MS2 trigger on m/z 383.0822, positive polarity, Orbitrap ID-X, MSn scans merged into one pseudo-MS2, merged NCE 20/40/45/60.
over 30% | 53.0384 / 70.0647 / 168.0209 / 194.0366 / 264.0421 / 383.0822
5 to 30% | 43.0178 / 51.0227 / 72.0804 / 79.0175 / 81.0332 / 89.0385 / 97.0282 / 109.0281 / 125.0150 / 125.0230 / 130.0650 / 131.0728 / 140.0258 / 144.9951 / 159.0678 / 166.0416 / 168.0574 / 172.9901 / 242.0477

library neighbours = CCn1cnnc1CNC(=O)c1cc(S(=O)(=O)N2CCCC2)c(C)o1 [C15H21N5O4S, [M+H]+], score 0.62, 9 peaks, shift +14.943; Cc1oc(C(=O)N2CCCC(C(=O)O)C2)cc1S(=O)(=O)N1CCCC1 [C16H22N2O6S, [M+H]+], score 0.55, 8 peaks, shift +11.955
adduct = [M+H]+
neutral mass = 382.0754
formula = C17H19ClN2O4S
diagnostic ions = 125.0150 = chlorobenzyl; 70.0647 = pyrrolinium (proline/pyrrolidine immonium)
rdbe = 9
smiles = C1CCCN1S(=O)(=O)c1cc(C(=O)Nc2cc(Cl)ccc2C)oc1C
